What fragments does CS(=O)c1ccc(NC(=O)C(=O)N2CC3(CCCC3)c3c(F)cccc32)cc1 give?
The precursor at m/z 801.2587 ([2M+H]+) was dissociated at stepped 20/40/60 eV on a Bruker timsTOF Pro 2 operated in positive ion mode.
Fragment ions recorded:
# +++ (> 30 %)
401.1331
# ++ (5–30 %)
182.0276
# + (≤ 5 %)
801.2583; 192.1182
